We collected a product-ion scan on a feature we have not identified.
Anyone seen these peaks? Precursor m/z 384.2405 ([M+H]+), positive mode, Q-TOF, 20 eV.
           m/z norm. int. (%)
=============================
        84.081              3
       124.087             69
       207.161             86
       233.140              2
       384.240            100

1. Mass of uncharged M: 383.2321
2. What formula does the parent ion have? C21H30N5O2+
3. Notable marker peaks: 84.081 = tetrahydropyridinium (piperidine type)
4. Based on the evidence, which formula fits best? C21H29N5O2
5. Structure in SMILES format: CCOc1cccc(CNC(=O)N2CCCCC2c2nnc3n2CCCC3)c1
